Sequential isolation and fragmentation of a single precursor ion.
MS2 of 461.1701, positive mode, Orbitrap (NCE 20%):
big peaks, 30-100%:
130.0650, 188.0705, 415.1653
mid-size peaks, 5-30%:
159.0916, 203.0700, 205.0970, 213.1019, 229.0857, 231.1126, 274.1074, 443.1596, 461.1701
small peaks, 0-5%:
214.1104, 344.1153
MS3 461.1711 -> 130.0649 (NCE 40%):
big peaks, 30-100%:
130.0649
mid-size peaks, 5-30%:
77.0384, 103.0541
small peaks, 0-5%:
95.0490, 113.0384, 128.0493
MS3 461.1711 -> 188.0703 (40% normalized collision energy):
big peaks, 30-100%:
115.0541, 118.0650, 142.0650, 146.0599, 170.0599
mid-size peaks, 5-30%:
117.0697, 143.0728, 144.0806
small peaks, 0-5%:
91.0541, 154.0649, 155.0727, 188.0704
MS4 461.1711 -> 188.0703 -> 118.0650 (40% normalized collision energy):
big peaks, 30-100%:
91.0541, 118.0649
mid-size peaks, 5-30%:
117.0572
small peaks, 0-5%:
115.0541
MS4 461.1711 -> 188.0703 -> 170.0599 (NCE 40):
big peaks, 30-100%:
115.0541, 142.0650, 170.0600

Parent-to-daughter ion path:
C26H25N2O6+ -(C17H17NO6)-> C9H8N+
C26H25N2O6+ -(C15H15NO4)-> C11H10NO2+ -(C3H2O2)-> C8H8N+
C26H25N2O6+ -(C15H15NO4)-> C11H10NO2+ -(H2O)-> C11H8NO+
Adduct	[M+H]+
Formula	C26H24N2O6
Class	Organic acids and derivatives > Carboxylic acids and derivatives
Smiles	CC(Oc1ccc2c3c(c(=O)oc2c1)CCC3)C(=O)NC(Cc1c[nH]c2ccccc12)C(=O)O
Name	EiM07-17155
